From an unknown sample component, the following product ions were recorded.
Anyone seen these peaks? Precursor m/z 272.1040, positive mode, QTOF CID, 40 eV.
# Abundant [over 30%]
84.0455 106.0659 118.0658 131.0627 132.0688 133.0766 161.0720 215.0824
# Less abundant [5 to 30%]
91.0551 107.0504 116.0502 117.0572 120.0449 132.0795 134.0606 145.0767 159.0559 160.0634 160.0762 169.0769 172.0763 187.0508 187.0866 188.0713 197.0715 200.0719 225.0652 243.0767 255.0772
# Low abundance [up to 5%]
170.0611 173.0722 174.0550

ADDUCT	[M+H]+
PRECURSOR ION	C14H14N3O3+
FRAGMENTS	215.0824 C12H11N2O2+, 133.0766 C8H9N2+, 132.0688 C8H8N2+, 118.0658 C8H8N+, 106.0659 C7H8N+
FORMULA	C14H13N3O3
RDBE	10
GROUPS	amide; lactam; benzene ring
SMILES	c1cc(-c2cnco2)ccc1NC(=O)C1CNC(=O)C1
